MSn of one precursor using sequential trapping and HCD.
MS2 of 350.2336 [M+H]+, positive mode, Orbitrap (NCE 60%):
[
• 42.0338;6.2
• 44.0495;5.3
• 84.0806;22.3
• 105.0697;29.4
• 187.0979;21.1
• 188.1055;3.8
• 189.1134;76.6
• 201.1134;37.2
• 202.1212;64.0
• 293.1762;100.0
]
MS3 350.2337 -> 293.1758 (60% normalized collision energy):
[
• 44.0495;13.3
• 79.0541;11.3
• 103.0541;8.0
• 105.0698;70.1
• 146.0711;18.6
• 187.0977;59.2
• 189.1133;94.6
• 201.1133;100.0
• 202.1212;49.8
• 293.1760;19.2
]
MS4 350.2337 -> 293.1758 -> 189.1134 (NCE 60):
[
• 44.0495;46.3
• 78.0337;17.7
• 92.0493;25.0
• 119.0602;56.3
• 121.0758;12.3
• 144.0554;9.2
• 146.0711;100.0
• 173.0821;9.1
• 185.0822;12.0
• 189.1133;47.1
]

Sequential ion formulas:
C21H28N5+ -(C3H7N)-> C18H21N4+ -(C8H8)-> C10H13N4+
Q: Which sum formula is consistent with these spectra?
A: C21H27N5
Q: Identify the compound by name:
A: 5,6-dimethyl-4-(4-methyl-1-piperazinyl)-7-(2-phenylethyl)-7H-pyrrolo[2,3-d]pyrimidine
Q: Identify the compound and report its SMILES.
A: Cc1c(C)n(CCc2ccccc2)c2ncnc(N3CCN(C)CC3)c12
